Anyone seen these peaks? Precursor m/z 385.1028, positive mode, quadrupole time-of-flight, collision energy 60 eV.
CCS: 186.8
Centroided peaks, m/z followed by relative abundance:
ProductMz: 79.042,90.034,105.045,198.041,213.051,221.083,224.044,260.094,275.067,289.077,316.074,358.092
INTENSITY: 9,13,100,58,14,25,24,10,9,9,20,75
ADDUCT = [M+H]+
NEUTRAL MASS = 384.0946
FORMULA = C18H11F3N6O
RDBE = 15
SMILES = FC(F)(F)c1cc(Oc2ccc(-n3cncn3)cc2)nc(-c2cccnc2)n1
